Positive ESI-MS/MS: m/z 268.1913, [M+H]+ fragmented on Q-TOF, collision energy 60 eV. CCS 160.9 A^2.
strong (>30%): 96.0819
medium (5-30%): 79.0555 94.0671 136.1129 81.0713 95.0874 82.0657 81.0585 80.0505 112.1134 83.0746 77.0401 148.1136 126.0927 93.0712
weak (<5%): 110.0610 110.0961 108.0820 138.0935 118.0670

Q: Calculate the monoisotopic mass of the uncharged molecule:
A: 267.1834
Q: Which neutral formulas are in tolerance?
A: C8H25N7OS (-0.4 ppm), C15H25NO3 (+2.2 ppm), C10H26ClN5O (+5.4 ppm), C9H26N5O2P (+6.0 ppm); 8 CHNOPSFCl formulas within 10 ppm
Q: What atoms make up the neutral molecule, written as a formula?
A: C15H25NO3
Q: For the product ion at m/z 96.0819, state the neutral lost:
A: C9H16O3
Q: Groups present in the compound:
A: carboxylic acid; amide; piperidine
Q: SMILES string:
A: CCC1(C(=O)N2CCCC(CCC(=O)O)C2)CCC1
